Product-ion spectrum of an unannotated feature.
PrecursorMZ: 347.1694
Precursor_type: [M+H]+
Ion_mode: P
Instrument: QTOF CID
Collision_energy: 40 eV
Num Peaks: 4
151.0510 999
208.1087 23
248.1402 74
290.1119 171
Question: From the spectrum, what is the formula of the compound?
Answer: C15H21F3N4O2
Question: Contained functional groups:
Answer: amide, tertiary amine, piperazine, pyrazole, trifluoromethyl
Question: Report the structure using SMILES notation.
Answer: CC1CN(C(=O)c2cc3n(n2)CCCO3)CC(C)N1CC(F)(F)F
